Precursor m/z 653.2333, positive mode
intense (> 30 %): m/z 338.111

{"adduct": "[2M+Na]+", "formula": "C16H17N3O4", "precursor_ion": "C32H34N6NaO8+", "instrument": "Bruker timsTOF Pro 2", "collision_energy": "20 eV", "ccs": "238.2"}
